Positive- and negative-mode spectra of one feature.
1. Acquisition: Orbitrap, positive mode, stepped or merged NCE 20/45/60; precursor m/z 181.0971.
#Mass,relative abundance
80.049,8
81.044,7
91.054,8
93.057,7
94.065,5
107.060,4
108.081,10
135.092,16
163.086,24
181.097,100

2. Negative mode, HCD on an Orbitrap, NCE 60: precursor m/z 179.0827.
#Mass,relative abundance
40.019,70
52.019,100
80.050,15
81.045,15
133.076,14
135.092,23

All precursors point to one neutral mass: 180.0898 from 181.0971 as [M+H]+; 180.0900 from 179.0827 as [M-H]-.
Question: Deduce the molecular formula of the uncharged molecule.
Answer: C9H12N2O2
Question: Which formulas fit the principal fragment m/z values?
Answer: from the [M+H]+ precursor, 163.086 C9H11N2O+; 135.092 C8H11N2+; 107.060 C6H7N2+; 93.057 C6H7N+; 81.044 C4H5N2+
Question: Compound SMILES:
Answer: O=C(O)c1n[nH]c2c1CCCCC2
